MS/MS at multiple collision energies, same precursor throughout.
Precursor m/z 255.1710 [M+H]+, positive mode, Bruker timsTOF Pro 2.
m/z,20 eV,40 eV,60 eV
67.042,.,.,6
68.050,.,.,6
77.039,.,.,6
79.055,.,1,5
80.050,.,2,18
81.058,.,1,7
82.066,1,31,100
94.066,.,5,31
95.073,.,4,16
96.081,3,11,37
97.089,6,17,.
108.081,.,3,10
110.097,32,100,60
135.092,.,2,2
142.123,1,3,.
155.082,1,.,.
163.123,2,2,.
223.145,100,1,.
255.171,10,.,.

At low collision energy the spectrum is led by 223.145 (C12H19N2O2+); at high energy, 82.066 (C5H8N+) takes over.
Formula: C13H22N2O3
Smiles: COCc1cc(CN2CCCC(C)(OC)C2)no1
